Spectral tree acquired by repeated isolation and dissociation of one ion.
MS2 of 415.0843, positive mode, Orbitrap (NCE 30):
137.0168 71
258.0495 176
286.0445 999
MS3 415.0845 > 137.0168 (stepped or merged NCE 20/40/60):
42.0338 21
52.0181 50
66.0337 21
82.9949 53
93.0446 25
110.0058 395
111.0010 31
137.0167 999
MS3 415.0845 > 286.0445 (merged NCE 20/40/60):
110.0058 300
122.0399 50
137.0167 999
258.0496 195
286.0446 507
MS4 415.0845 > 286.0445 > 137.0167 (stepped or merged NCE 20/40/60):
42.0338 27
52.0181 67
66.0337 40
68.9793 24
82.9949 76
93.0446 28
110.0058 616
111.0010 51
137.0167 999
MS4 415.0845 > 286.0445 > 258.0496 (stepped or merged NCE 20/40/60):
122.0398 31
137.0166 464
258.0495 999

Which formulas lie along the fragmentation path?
C20H14F3N4OS+ -(C6H5F2N)-> C14H9FN3OS+ -(CO)-> C13H9FN3S+
adduct: [M+H]+
formula: C20H13F3N4OS
smiles: O=C(CSc1nccn2nc(-c3ccc(F)cc3)cc12)Nc1ccc(F)cc1F
